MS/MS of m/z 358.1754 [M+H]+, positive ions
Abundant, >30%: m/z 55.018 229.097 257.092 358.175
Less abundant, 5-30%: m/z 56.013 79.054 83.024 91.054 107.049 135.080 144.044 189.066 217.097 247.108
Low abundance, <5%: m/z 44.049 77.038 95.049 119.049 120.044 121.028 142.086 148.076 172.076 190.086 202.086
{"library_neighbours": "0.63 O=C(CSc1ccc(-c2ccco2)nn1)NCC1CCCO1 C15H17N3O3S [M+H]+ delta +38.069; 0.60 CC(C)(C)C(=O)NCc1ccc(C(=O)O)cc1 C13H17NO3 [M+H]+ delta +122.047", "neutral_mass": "357.1689", "candidate_formulas": "C14H24ClN7O2 (+0.3 ppm), C19H23N3O4 (-2.1 ppm), C12H20FN9O3 (+2.3 ppm), C10H25FN7O4P (-2.4 ppm), C17H22F3N3O2 (+4.8 ppm); 26 CHNOPSFCl formulas within 5 ppm", "formula": "C19H23N3O4", "fragments": "257.092 C14H13N2O3+, 229.097 C13H13N2O2+, 217.097 C12H13N2O2+, 189.066 C10H9N2O2+, 107.049 C7H7O+, 91.054 C7H7+, 56.013 C2H2NO+, 55.018 C3H3O+", "diagnostic_ions": "77.038 = phenyl", "rdbe": "10", "smiles": "c1(=O)cc(-c2ccc(OCC)cc2)ncn1CC(=O)NCC1CCCO1", "instrument": "Orbitrap ID-X, MSn scans merged into one pseudo-MS2", "collision_energy": "merged NCE 20/30/40/60"}
